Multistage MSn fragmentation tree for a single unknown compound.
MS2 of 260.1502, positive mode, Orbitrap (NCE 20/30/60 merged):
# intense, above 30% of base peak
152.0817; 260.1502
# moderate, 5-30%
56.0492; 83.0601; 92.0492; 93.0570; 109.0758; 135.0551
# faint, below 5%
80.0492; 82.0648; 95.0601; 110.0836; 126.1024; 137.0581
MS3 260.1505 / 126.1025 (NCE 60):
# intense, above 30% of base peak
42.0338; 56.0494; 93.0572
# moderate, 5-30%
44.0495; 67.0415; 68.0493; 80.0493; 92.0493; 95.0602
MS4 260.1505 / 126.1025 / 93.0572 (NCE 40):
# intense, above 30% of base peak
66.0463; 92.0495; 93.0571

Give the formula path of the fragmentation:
C13H18N5O+, minus C7H6N2O gives C6H12N3+, minus H5N2 gives C6H7N+
Fragmented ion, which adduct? [M+H]+
Anyone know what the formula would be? C13H17N5O
Assigned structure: Cc1nn(C)c(C)c1NC(=O)NCc1cccnc1
